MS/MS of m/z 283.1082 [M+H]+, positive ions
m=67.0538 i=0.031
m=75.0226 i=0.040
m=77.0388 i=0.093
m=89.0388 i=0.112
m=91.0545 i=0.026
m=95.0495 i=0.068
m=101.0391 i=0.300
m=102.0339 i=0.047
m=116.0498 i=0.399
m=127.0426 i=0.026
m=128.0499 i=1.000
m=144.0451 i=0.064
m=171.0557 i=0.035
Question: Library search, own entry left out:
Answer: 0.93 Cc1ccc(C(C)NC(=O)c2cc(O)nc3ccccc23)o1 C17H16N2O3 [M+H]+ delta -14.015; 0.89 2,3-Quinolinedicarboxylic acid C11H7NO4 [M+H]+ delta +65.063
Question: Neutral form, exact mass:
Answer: 282.1004
Question: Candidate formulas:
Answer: C11H17F3N2OS (-1.6 ppm), C16H14N2O3 (+1.7 ppm), C15H19ClO3 (-4.8 ppm), C9H19FN4OS2 (+8.8 ppm); 32 CHNOPSFCl formulas within 10 ppm
Question: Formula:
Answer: C16H14N2O3
Question: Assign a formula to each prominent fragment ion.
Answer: 171.0557 C10H7N2O+, 144.0451 C9H6NO+, 128.0499 C9H6N+, 116.0498 C8H6N+, 95.0495 C6H7O+, 77.0388 C6H5+, 75.0226 C6H3+, 67.0538 C5H7+
Question: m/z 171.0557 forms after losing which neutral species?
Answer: C6H8O2
Question: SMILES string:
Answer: CC(NC(=O)c1cc(O)nc2ccccc12)c1ccco1
Question: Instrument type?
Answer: Bruker timsTOF Pro 2
Question: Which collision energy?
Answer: 60 eV
Question: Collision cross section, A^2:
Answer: 168.8
